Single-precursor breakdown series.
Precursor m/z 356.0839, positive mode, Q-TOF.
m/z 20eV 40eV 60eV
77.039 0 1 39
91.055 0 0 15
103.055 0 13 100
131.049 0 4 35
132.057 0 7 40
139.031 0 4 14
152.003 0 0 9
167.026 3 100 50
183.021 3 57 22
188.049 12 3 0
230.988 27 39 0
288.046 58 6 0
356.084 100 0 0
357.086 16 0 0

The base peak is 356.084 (C15H19ClN3O3S+) when the collision energy is low and 103.055 (C8H7+) when it is high.
1. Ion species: [M+H]+
2. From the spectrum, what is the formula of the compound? C15H18ClN3O3S
3. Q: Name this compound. 7-chloro-N,2-dimethyl-N-[2-(1H-pyrazol-1-yl)ethyl]-2,3-dihydro-1-benzofuran-5-sulfonamide
4. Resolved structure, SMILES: C1c2cc(S(=O)(=O)N(C)CCn3cccn3)cc(Cl)c2OC1C
